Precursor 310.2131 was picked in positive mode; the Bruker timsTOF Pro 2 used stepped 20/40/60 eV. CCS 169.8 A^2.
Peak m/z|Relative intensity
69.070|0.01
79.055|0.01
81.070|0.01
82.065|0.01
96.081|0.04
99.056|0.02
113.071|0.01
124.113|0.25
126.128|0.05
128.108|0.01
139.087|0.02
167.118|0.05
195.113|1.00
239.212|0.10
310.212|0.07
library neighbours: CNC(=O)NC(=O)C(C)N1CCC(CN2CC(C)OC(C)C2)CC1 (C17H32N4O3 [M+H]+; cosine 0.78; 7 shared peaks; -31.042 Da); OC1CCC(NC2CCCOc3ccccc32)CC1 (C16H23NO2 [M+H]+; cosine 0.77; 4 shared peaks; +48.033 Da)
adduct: [M+H-NH3]+
formula: C16H30N4O3
fragments: 239.212 C14H27N2O+, 195.113 C10H15N2O2+, 167.118 C9H15N2O+, 126.128 C8H16N+, 124.113 C8H14N+
smiles: CC1CN(CC2CCN(C(C)C(=O)NC(N)=O)CC2)CC(C)O1
